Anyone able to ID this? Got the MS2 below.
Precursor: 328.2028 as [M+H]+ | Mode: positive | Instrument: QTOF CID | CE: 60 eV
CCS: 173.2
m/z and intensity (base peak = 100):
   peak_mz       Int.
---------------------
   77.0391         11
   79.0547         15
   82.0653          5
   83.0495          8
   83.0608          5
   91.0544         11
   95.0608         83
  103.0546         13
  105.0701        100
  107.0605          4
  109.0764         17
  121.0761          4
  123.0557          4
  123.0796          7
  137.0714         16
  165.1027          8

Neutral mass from [M+H]+: 328.2028 - 1.0073 = 327.1955 Da.
Candidate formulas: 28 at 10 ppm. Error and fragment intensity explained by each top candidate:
C16H26FN3O3 -0.9 ppm, 100%
C19H25N3O2 +2.6 ppm, 100%
C12H22FN9O +7.3 ppm, 100%
Parsimony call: C19H25N3O2 (+2.6 ppm, RDBE 9) beats C16H26FN3O3, which covers the fragments equally but needs more heteroatom kinds.
Assigned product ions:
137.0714 C7H9N2O+, loss of C12H17NO
109.0764 C6H9N2+, loss of C13H17NO2
105.0701 C8H9+, loss of C11H17N3O2
103.0546 C8H7+, loss of C11H19N3O2
95.0608 C5H7N2+, loss of C14H19NO2
91.0544 C7H7+, loss of C12H19N3O2; benzyl/tropylium
79.0547 C6H7+, loss of C13H19N3O2
Spectrum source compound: c1c(C2OCCCC2NC(=O)CC(C)c2ccccc2)cnn1C, C19H25N3O2.
